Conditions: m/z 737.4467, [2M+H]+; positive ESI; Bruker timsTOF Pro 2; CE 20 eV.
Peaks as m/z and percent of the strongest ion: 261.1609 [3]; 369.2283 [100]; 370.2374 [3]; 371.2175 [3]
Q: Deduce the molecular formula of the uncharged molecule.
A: C21H28N4O2
Q: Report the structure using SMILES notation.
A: Cn1nccc1C1CC(NC(=O)N2CCCc3ccccc3CC2)CCO1
